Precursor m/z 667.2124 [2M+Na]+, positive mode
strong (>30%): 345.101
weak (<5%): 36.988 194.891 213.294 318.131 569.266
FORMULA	C14H18N4O3S
INSTRUMENT	Bruker timsTOF Pro 2
COLLISION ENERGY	40 eV
CCS	259.3
